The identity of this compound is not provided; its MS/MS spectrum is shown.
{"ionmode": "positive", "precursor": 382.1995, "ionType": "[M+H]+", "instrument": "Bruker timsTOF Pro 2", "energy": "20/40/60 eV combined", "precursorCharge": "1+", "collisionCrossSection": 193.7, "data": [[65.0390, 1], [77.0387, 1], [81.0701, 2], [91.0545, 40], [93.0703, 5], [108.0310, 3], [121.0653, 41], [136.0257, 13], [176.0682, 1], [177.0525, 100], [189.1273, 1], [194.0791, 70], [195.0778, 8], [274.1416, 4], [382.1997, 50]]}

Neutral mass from [M+H]+: 382.1995 - 1.0073 = 381.1922 Da.
Mass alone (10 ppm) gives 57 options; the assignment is C19H23N7O2, error +2.4 ppm, RDBE 12.
Top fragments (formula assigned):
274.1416 C12H16N7O+, loss of C7H8O
194.0791 C6H8N7O+, loss of C13H16O
177.0525 C6H5N6O+, loss of C13H19NO
121.0653 C8H9O+, loss of C11H15N7O
93.0703 C7H9+, loss of C12H15N7O2
91.0545 C7H7+, loss of C12H17N7O2
Fragmentation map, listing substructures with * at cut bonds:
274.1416 *C1(CNC(=O)c2nc(C)n(-c3nnc[nH]3)n2)CCCC1
194.0791 *NC(=O)c1nc(C)n(-c2nnc[nH]2)n1
177.0525 *C(=O)c1nc(C)n(-c2nnc[nH]2)n1
The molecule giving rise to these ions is COc1ccccc1C1(CNC(=O)c2nc(C)n(-c3nnc[nH]3)n2)CCCC1 (C19H23N7O2).
